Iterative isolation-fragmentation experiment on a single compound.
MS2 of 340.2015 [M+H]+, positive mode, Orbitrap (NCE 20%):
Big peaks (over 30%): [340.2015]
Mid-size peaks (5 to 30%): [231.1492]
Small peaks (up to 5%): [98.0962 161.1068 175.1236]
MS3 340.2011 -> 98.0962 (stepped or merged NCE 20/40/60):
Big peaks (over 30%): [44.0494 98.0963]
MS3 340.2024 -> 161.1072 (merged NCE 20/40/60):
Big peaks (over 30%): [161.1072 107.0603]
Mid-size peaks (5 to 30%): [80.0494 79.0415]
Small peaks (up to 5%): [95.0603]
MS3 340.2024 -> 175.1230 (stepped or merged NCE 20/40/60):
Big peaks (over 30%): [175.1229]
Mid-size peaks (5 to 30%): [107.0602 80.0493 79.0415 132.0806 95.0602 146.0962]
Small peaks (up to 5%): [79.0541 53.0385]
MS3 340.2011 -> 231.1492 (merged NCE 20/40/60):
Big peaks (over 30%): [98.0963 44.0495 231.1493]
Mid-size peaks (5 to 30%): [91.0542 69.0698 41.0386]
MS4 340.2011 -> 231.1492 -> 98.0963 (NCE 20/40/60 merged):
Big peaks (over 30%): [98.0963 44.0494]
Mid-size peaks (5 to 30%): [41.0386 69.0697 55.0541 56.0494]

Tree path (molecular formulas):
C20H26N3O2+ -(C14H14N2O2)-> C6H12N+
C20H26N3O2+ -(C10H13NO2)-> C10H13N2+
C20H26N3O2+ -(C9H11NO2)-> C11H15N2+
C20H26N3O2+ -(C6H7NO)-> C14H19N2O+ -(C8H7NO)-> C6H12N+
Formula	C20H25N3O2
Smiles	Cc1ccccc1OCC(=O)NCC1CCN(c2ccncc2)CC1
